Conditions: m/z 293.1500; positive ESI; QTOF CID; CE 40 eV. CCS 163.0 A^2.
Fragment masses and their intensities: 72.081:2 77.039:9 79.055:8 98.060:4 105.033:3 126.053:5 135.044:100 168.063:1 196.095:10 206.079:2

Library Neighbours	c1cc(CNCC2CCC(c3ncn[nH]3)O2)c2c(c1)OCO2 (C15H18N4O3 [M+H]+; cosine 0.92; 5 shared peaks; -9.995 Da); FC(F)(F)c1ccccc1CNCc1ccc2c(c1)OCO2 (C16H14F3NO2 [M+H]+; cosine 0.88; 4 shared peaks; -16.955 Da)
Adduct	[M+H]+
Neutral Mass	292.1423
Formula	C15H20N2O4
Fragments	135.044 C8H7O2+, 126.053 C6H8NO2+, 105.033 C7H5O+, 98.060 C5H8NO+, 79.055 C6H7+, 77.039 C6H5+
Diagnostic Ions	77.039 = phenyl
Smiles	NC(=O)CC1(O)CCCN(Cc2cccc3c2OCO3)C1
Name	2-{1-[(1,3-dioxaindan-4-yl)methyl]-3-hydroxypiperidin-3-yl}acetamide
